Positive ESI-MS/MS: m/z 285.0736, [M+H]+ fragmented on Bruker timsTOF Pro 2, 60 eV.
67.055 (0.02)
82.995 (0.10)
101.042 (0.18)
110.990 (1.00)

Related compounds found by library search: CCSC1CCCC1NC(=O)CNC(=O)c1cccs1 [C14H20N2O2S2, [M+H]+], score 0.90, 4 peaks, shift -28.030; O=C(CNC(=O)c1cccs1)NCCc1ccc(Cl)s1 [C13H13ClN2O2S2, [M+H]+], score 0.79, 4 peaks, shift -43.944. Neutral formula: C12H16N2O2S2. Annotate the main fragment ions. 110.990 C5H3OS+, 101.042 C5H9S+, 82.995 C4H3S+. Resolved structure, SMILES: O=C(CNC(=O)c1cccs1)NCC1CCCS1.
